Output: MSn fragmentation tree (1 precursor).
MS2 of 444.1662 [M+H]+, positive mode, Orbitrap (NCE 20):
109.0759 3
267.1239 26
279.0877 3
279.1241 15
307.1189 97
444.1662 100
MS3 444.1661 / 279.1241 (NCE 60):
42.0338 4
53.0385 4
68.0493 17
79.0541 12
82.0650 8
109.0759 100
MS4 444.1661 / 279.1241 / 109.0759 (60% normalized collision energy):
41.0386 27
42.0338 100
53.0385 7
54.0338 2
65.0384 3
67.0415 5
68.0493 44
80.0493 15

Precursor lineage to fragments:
C24H22N5O4+, minus C8H7NO3 gives C16H15N4O+
Q: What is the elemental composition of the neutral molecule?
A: C24H21N5O4
Q: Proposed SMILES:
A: Cc1cc(C)n(-c2nc(-c3ccccc3)cc(=O)n2CC(=O)Nc2ccc3c(c2)OCO3)n1
